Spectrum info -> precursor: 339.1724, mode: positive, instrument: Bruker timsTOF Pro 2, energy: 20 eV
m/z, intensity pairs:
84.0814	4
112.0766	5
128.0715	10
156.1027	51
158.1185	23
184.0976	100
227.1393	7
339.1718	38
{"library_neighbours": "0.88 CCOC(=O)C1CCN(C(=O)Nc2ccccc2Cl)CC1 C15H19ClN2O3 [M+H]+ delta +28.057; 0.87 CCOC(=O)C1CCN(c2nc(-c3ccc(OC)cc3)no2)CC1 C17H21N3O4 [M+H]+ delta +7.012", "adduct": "[M+H]+", "neutral_mass": "338.1642", "formula": "C17H23FN2O4", "precursor_ion": "C17H24FN2O4+", "smiles": "CCOC(=O)C1CCN(C(=O)NCCOc2ccc(F)cc2)CC1"}
